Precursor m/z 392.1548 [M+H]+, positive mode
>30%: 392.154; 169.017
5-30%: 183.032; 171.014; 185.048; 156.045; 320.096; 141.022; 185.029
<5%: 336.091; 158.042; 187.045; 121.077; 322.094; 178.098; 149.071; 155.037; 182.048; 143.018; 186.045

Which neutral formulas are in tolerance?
C14H31Cl2N3O3S (+3.1 ppm), C20H23ClFN3O2 (+3.2 ppm), C14H24F3NO8 (+5.4 ppm); 109 CHNOPSFCl formulas within 10 ppm
Based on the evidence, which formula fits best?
C20H23ClFN3O2
Give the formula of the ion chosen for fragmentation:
C20H24ClFN3O2+
Q: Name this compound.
3-chloro-5-[2-(3-fluorophenyl)-5,5-dimethylmorpholine-4-carbonyl]-N,N-dimethylpyridin-2-amine
Which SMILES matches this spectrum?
CN(C)c1ncc(C(=O)N2CC(c3cccc(F)c3)OCC2(C)C)cc1Cl
Instrument:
Bruker timsTOF Pro 2
Collision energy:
stepped 20/40/60 eV
CCS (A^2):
188.0
